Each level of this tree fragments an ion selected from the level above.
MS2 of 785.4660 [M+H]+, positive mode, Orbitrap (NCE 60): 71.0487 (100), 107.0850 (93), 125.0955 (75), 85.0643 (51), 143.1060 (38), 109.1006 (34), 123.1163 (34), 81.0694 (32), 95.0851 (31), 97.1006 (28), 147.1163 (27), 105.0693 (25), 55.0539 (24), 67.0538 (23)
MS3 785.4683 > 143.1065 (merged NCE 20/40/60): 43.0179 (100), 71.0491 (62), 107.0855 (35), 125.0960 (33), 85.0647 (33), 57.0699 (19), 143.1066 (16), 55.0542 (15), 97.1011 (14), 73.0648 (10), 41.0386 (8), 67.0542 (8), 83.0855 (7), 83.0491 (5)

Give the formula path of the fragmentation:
C41H69O14+ -(C33H54O12)-> C8H15O2+
Top-ranked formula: C41H68O14
Q: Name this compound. Astragaloside IV
Structure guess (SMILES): C1(C(C)(C)O)CCC(C)(C2C(O)CC3(C)C4CC(OC5OC(CO)C(O)C(O)C5O)C5C(C)(C)C(OC6OCC(O)C(O)C6O)CCC56CC46CCC23C)O1
